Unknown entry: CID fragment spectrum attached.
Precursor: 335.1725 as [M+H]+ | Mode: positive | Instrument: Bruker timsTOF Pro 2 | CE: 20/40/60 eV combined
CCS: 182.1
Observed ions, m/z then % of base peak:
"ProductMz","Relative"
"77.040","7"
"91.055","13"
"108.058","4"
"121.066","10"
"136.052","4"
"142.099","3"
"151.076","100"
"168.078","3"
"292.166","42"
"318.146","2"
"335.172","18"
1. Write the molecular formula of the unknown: C16H22N4O4
2. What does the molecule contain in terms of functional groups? methoxy; urea; benzene ring; pyrazole
3. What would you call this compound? 1-[(3,5-dimethoxyphenyl)methyl]-3-[1-(2-methoxyethyl)-1H-pyrazol-3-yl]urea
4. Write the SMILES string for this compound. COCCn1ccc(NC(=O)NCc2cc(OC)cc(OC)c2)n1
